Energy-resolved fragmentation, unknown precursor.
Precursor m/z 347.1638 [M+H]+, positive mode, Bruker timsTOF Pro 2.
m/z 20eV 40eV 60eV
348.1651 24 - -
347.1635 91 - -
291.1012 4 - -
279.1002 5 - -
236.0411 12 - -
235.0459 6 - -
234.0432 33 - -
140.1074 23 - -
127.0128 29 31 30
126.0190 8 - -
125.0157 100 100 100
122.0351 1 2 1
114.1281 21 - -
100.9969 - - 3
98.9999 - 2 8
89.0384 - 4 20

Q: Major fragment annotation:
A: 234.0432 C11H9ClN3O+; 140.1074 C8H14NO+; 125.0157 C7H6Cl+; 114.1281 C7H16N+; 89.0384 C7H5+
Q: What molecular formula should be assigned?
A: C18H23ClN4O
Q: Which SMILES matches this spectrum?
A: CCN(CCC1CC1)C(=O)Nc1cnn(Cc2ccc(Cl)cc2)c1
